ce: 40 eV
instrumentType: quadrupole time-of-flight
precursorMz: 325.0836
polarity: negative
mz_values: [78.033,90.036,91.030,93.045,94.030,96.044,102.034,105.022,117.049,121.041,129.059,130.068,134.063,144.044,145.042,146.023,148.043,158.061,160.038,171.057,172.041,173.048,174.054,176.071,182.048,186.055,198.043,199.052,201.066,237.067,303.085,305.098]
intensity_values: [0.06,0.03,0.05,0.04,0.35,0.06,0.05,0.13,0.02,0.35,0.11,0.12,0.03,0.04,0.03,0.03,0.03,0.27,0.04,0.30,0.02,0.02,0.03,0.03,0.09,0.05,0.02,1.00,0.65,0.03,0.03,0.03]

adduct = [M-H]-
formula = C17H14N2O5
smiles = O=C(O)c1cccc(C(=O)N(Cc2ccco2)Cc2ccco2)n1
name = 6-{bis[(furan-2-yl)methyl]carbamoyl}pyridine-2-carboxylic acid
